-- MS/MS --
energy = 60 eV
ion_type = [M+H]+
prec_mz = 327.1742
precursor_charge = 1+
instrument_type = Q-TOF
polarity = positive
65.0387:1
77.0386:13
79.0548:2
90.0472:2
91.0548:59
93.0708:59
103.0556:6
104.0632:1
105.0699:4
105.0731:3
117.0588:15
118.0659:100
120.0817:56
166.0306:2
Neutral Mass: 326.1664
Precursor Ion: C16H27N2O3S+
Diagnostic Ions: 91.0548 = benzyl/tropylium, 77.0386 = phenyl
Formula: C16H26N2O3S
Rdbe: 5
Smiles: CC(C)NS(=O)(=O)Cc1ccccc1CNC(=O)C(C)(C)C
Name: 2,2-dimethyl-N-[(2-{[(propan-2-yl)sulfamoyl]methyl}phenyl)methyl]propanamide
